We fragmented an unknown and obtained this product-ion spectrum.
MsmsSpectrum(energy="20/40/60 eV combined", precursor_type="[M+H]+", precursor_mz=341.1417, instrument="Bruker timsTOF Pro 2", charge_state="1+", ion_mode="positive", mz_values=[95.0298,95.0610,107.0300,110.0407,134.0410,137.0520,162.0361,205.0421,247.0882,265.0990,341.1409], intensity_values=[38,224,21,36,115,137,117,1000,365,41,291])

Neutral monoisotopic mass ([M+H]+): 341.1417 - 1.0073 = 340.1344 Da
Accurate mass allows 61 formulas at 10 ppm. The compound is C18H17FN4O2 (+2.6 ppm, 12 rings plus double bonds).
Interpretation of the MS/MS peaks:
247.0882 C13H12FN2O2+, loss of C5H6N2
205.0421 C10H6FN2O2+, loss of C8H12N2
162.0361 C9H5FNO+, loss of C9H13N3O
95.0298 C6H4F+, loss of C12H14N4O2
It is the C18H17FN4O2 compound drawn as CC(C)n1[nH]c(-c2ccc(F)cc2)c(C(=O)Nc2ccccn2)c1=O.
Positional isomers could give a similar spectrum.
